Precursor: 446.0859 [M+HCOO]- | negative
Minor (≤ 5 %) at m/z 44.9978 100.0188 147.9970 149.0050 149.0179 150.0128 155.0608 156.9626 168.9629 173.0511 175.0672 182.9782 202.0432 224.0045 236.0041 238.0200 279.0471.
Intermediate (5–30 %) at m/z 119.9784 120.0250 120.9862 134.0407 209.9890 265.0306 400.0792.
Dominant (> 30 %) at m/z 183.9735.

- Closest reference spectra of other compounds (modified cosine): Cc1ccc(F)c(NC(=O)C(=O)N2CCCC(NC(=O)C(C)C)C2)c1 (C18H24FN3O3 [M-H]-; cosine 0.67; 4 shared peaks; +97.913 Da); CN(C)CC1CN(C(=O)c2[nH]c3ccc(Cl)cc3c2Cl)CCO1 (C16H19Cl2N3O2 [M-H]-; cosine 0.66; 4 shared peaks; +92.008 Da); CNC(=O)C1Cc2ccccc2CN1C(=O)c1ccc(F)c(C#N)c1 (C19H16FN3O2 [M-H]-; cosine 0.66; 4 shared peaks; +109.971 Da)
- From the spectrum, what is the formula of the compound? C19H17ClFN5S
- Fragmentation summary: 400.0792 C19H16ClFN5S-, 183.9735 C6H3ClN3S-, 120.0250 C7H3FN-
- What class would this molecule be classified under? Organoheterocyclic compounds > Piperidines > Benzylpiperidines
- Structure, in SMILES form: N#Cc1cc(CN2CCC(Nc3ncnc4sc(Cl)cc34)CC2)ccc1F
- Instrument: Orbitrap ID-X
- Collision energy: NCE 60%
